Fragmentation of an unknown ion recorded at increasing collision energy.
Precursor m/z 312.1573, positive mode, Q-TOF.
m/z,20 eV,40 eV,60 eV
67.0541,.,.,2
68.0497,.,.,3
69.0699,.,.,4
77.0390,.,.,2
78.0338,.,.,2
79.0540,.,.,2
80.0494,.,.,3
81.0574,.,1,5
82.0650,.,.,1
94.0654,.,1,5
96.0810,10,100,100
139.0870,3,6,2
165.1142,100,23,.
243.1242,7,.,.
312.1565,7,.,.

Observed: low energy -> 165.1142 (C8H13N4+) base peak; high energy -> 96.0810 (C6H10N+) base peak.
1. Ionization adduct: [M+H]+
2. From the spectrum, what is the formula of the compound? C15H17N7O
3. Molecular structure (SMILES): c1ccc(-c2noc(CN3CCCC3Cn3cncn3)n2)nc1
